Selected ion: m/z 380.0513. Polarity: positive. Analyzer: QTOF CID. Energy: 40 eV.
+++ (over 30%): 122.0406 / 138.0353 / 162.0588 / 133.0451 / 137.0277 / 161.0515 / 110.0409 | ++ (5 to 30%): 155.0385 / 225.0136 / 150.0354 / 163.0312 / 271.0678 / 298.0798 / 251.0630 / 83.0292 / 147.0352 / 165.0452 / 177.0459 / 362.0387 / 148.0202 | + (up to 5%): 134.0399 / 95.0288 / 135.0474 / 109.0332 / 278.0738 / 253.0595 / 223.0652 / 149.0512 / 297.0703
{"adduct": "[M+H]+", "neutral_mass": "379.0438", "candidate_formulas": "C16H11F2N3O4S (+0.5 ppm), C13H16Cl2FN5OS (+0.9 ppm), C8H10ClF4N7O4 (+5.6 ppm), C14H15ClFNO8 (-7.9 ppm), C12H21ClF2NO2PS2 (+8.5 ppm); 163 CHNOPSFCl formulas within 10 ppm", "formula": "C16H11F2N3O4S", "fragments": "161.0515 C9H6FN2+, 138.0353 C7H5FNO+, 122.0406 C7H5FN+", "groups": "carboxylic acid, aniline nitrogen, sulfonamide, benzene ring, pyrazole, aryl fluoride", "smiles": "O=C(O)c1cc(F)ccc1NS(=O)(=O)c1cnn(-c2ccccc2F)c1"}
